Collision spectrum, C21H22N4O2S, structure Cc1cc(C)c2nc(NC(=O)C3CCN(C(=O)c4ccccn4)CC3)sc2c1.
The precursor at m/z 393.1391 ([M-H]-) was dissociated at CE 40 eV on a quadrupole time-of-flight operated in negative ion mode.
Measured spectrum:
mz 150.0381, h 9
mz 177.0488, h 100
mz 393.1378, h 20
Collision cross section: 207.0
